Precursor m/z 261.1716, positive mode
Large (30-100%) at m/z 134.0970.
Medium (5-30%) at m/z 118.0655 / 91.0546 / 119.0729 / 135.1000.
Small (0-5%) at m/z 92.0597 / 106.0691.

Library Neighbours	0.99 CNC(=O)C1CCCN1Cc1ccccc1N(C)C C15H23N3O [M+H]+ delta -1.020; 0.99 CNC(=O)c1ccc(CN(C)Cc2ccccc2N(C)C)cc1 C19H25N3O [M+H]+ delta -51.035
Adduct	[M+H]+
Candidate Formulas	C14H20N4O (+2.4 ppm), C13H25ClN2O (-4.7 ppm), C7H17FN10 (+8.3 ppm); 8 CHNOPSFCl formulas within 10 ppm
Formula	C14H20N4O
Diagnostic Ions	91.0546 = benzyl/tropylium
Groups	tertiary amine, aniline nitrogen, benzene ring
Smiles	Cc1nnc(CN(C)Cc2ccccc2N(C)C)o1
Instrument	Bruker timsTOF Pro 2
Collision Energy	stepped 20/40/60 eV
Ccs	156.1
